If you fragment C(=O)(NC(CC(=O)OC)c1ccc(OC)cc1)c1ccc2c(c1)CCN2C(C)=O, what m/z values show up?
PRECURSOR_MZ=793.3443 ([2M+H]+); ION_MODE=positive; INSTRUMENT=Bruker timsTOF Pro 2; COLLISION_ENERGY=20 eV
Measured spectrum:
ABUNDANT (>30%) at m/z 397.175 [C22H25N2O5+].
LESS ABUNDANT (5-30%) at m/z 205.097 [C11H13N2O2+],193.086 [C11H13O3+].
LOW ABUNDANCE (<5%) at m/z 193.107,205.105.
